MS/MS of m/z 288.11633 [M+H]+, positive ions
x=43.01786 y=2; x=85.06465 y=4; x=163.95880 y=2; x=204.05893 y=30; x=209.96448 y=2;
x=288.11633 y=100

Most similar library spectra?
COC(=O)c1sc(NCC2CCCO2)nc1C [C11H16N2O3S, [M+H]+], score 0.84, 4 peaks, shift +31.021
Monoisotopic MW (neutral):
287.1092
What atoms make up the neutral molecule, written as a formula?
C15H17N3OS
Which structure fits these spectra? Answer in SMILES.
C1COC(CSc2cc(C)nc(-c3ccccn3)n2)C1
MS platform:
Orbitrap ID-X
Energy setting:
20% (normalized)
